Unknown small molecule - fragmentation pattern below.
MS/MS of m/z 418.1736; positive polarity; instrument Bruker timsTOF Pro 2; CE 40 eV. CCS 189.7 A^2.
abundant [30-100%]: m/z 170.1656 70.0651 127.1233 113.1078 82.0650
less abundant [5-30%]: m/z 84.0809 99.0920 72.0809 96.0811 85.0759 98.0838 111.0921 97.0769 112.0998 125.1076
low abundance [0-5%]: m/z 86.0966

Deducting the [M+H]+ adduct from the precursor gives 418.1736 - 1.0073 = 417.1663 Da.
132 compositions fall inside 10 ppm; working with C17H23ClF3N7 (+1.8 ppm; RDBE 8).
Main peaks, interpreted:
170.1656 C9H20N3+, loss of C8H4ClF3N4
127.1233 C7H15N2+, loss of C10H9ClF3N5
125.1076 C7H13N2+, loss of C10H11ClF3N5
Proposed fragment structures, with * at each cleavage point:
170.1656 *CN1CCN(C)CCN(C)CC1
Answer: C17H23ClF3N7, CN1CCN(C)CCN(Cc2nnnn2-c2ccc(Cl)cc2C(F)(F)F)CC1
